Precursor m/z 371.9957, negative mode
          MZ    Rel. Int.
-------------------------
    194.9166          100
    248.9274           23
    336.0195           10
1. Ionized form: [M+Cl]-
2. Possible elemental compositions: C7H8F5N5O3S (-1.5 ppm), C10H7F4N5O2S (+1.9 ppm), C15H13ClNO4P (-2.3 ppm), C16H13Cl2NO3 (-2.8 ppm), C13H12ClF3NO2P (+5.0 ppm); 49 CHNOPSFCl formulas within 5 ppm
3. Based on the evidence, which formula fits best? C16H13Cl2NO3
4. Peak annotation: 336.0195 C16H12Cl2NO3-
5. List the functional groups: ester, amide, benzene ring, aryl chloride
6. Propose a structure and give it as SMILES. Cc1ccc(Cl)cc1NC(=O)COC(=O)c1cccc(Cl)c1
7. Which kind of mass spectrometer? Orbitrap ID-X
8. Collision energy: NCE 15
